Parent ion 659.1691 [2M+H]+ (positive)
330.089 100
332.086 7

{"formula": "C14H14F3N3OS", "instrument": "Bruker timsTOF Pro 2", "collision_energy": "20 eV", "ccs": "230.3"}
